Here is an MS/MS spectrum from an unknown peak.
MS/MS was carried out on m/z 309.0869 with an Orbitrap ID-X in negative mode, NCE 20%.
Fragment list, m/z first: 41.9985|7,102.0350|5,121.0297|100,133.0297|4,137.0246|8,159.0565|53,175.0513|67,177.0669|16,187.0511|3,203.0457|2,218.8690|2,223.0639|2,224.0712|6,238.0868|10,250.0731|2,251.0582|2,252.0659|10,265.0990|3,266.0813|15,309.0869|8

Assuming [M-H]-, subtracting the adduct gives 309.0869 + 1.0073 = 310.0942 Da for the neutral.
Exam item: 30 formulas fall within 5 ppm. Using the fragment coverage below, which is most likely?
C11H15N6O3P -0.5 ppm, 98%
C12H15ClN6O2 -1.0 ppm, 98%
C10H11FN8O3 +1.2 ppm, 98%
C17H14N2O4 -3.8 ppm, 99%
C8H16FN6O4P -4.2 ppm, 99%
Candidate C17H14N2O4 preferred (-3.8 ppm, RDBE 12); candidates such as C8H16FN6O4P achieve the same coverage only with more heteroatom kinds.
So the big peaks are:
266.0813 C16H12NO3-, loss of isocyanic acid (CHNO)
252.0659 C15H10NO3-, loss of C2H3NO
238.0868 C15H12NO2-, loss of C2HNO2
224.0712 C14H10NO2-, loss of C3H3NO2
177.0669 C9H9N2O2-, loss of C8H4O2
175.0513 C9H7N2O2-, loss of C8H6O2
159.0565 C9H7N2O-, loss of C8H6O3
121.0297 C7H5O2-, loss of C10H8N2O2
41.9985 CNO-, loss of C16H13NO3; cyanate
What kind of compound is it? Benzodiazepines / 1,4-benzodiazepines
Most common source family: Trichocomaceae
On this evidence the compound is (-)-Cyclopenol (C17H14N2O4), SMILES CN1C(=O)c2ccccc2NC(=O)C12OC2c1cccc(O)c1.
